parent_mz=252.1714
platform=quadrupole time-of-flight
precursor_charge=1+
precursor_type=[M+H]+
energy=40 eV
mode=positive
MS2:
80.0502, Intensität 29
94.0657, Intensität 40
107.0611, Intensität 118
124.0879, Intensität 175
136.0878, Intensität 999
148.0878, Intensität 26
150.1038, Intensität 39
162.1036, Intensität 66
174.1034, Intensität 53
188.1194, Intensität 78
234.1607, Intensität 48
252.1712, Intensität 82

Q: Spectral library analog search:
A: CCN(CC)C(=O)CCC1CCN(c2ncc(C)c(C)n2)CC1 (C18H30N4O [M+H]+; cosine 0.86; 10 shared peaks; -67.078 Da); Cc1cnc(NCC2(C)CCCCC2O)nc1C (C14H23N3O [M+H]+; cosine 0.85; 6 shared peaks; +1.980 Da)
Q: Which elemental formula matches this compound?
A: C13H21N3O2
Q: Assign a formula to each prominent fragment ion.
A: 188.1194 C11H14N3+, 162.1036 C9H12N3+, 136.0878 C7H10N3+, 124.0879 C6H10N3+, 107.0611 C6H7N2+
Q: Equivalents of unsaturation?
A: 5
Q: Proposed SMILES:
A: Cc1cnc(NCC(CO)C2CCOC2)nc1C
